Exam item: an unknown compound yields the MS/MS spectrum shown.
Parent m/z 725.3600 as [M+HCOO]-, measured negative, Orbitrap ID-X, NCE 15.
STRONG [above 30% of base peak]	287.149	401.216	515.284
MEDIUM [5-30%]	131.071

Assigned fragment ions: 515.284 C26H43O10-, 401.216 C20H33O8-, 131.071 C6H11O3-. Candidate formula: C32H56O15. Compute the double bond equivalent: 5. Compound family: Organic acids and derivatives > Peptidomimetics > Depsipeptides. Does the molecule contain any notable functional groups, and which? ester, alcohol. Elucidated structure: CCC(C)C(OC(C)=O)C(=O)OC(C(=O)OC(C(=O)OC(C(=O)OCC(O)C(O)C(O)C(O)CO)C(C)CC)C(C)CC)C(C)CC.
